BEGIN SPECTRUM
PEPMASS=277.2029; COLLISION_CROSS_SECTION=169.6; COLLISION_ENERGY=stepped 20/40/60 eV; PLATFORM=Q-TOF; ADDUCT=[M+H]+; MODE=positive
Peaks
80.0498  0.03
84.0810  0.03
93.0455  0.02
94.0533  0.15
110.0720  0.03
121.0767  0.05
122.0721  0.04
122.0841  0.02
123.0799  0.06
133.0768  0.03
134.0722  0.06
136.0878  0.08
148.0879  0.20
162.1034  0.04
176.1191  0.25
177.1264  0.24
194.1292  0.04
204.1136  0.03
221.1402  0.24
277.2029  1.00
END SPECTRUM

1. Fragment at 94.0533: C5H6N2+
2. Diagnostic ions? 84.0810 = tetrahydropyridinium (piperidine type)
3. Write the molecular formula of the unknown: C15H24N4O
4. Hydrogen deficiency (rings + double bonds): 6
5. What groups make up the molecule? amide; aniline nitrogen; piperidine; pyrimidine
6. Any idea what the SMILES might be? Cc1nccc(N2CCCCC2C(=O)NC(C)(C)C)n1
